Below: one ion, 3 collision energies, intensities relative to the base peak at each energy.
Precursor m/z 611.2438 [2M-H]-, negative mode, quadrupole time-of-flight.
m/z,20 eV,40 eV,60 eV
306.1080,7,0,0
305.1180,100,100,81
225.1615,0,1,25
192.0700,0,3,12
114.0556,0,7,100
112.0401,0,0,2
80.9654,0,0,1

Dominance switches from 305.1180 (C12H21N2O5S-) to 114.0556 (C5H8NO2-) across the collision energy range.
What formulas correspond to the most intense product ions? 305.1180 C12H21N2O5S-, 192.0700 C7H14NO3S-, 114.0556 C5H8NO2-. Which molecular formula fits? C12H22N2O5S. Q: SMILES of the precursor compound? CC1(C)CC(NS(=O)(=O)N2CCCC2C(=O)O)CCO1.
